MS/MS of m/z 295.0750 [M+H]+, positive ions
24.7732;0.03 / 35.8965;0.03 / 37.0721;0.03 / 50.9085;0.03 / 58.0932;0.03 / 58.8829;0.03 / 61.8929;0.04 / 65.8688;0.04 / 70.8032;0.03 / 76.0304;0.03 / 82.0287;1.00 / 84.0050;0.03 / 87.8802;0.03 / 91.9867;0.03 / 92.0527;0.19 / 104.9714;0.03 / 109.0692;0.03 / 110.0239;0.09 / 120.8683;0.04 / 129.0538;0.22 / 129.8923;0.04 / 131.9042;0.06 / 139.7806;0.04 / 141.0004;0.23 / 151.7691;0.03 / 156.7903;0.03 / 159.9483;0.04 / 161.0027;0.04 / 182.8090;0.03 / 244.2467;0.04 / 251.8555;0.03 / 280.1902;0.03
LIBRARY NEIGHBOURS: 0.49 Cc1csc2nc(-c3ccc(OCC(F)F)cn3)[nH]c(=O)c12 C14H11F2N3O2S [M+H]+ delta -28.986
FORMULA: C13H14N2O4S
FRAGMENTS: 141.0004 C6H5O2S+, 110.0239 C5H4NO2+, 82.0287 C4H4NO+, 76.0304 C6H4+
SMILES: c1(C)cc(C(=O)Nc2ccc(S(=O)(=O)CC)cc2)on1
INSTRUMENT: Bruker timsTOF Pro 2
COLLISION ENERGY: 40 eV
CCS: 188.3
